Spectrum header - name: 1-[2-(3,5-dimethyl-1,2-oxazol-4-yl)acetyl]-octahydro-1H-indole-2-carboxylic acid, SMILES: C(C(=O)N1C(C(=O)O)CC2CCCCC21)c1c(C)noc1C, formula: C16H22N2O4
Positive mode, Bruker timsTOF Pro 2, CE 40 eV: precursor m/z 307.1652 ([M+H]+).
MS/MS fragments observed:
{"mz": 68.0499, "int": 0.14} <C4H6N+>
{"mz": 74.0238, "int": 0.16} <C2H4NO2+>
{"mz": 79.0546, "int": 0.15} <C6H7+>
{"mz": 81.0702, "int": 0.20} <C6H9+>
{"mz": 95.0858, "int": 0.12} <C7H11+>
{"mz": 107.0856, "int": 0.16} <C8H11+>
{"mz": 110.0605, "int": 0.56} <C6H8NO+>
{"mz": 122.0966, "int": 0.14} <C8H12N+>
{"mz": 124.1124, "int": 1.00} <C8H14N+>
{"mz": 150.0913, "int": 0.24} <C9H12NO+>
{"mz": 156.0661, "int": 0.18} <C7H10NO3+>
{"mz": 170.1176, "int": 0.20} <C9H16NO2+>
Ion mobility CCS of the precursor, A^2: 173.5
